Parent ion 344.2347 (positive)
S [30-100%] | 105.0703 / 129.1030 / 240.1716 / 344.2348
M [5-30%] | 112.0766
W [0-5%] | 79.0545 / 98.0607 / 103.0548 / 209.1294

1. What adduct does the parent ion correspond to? [M+H]+
2. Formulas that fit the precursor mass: C17H30FN3O3 (+0.9 ppm), C20H29N3O2 (+4.2 ppm), C25H29N (-7.5 ppm), C12H28F3N7O (-9.7 ppm); 20 CHNOPSFCl formulas within 10 ppm
3. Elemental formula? C20H29N3O2
4. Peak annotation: 240.1716 C12H22N3O2+; 129.1030 C6H13N2O+; 105.0703 C8H9+
5. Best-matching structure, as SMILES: CC(c1ccccc1)N(CC1CCC1)C(=O)NC1CCC(=O)N(C)C1
6. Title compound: 1-(cyclobutylmethyl)-3-(1-methyl-6-oxopiperidin-3-yl)-1-(1-phenylethyl)urea
7. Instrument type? Bruker timsTOF Pro 2
8. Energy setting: 20 eV
9. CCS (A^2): 184.3
